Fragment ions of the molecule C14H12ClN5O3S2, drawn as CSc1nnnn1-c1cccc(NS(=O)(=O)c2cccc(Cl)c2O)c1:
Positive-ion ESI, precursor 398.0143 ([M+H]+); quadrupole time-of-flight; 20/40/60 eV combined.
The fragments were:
178.0436 100
133.0638 55
165.0458 35
145.0636 25
150.0249 20
208.0653 20 C8H10N5S+
354.9978 19
398.0143 15 C14H13ClN5O3S2+
118.0531 15
92.0499 9 C6H6N+
164.0325 9
151.0323 9
180.0577 8
259.0508 8
105.0452 7
106.0527 6
CCS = 185.5
